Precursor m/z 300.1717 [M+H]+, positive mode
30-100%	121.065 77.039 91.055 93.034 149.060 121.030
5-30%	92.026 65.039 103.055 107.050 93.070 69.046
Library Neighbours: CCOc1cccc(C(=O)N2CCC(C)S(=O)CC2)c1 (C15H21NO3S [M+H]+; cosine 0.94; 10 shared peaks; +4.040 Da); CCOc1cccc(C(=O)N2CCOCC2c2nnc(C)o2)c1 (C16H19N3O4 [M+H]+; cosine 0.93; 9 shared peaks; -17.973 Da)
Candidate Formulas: C10H21N9S (+1.2 ppm), C17H21N3O2 (+3.5 ppm), C13H27ClFNO3 (-6.4 ppm); 22 CHNOPSFCl formulas within 10 ppm
Formula: C17H21N3O2
Fragments: 121.065 C8H9O+, 91.055 C7H7+, 77.039 C6H5+
Smiles: CCOc1cccc(C(=O)N2CCC(n3ccnc3)CC2)c1
Instrument: Bruker timsTOF Pro 2
Collision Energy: 60 eV
